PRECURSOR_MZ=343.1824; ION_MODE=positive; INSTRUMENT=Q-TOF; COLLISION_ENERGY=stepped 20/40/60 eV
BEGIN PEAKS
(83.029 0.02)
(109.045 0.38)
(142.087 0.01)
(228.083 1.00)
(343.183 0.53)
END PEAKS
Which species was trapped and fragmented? [M+H]+
Suggest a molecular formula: C20H23FN2O2
Fragment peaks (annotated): 228.083 C14H11FNO+; 109.045 C7H6F+
Inferred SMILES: O=C(c1ccc(NCc2cccc(F)c2)cc1)N1CCC(CO)CC1
